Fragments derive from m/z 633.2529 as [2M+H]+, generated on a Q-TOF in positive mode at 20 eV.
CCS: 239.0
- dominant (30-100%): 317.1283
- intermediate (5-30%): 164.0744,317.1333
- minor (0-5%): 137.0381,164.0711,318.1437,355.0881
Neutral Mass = 316.1223
Formula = C17H17FN2O3
Groups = amide, benzene ring, aryl fluoride
Smiles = C(N)(=O)COc1cccc(CNC(=O)c2ccc(F)c(C)c2)c1
